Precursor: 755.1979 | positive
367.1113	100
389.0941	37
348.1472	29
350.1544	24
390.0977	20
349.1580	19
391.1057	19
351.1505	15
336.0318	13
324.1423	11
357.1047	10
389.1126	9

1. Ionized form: [2M+Na]+
2. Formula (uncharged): C20H18N2O3S
3. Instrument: Bruker timsTOF Pro 2
4. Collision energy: 20 eV
5. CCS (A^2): 250.6
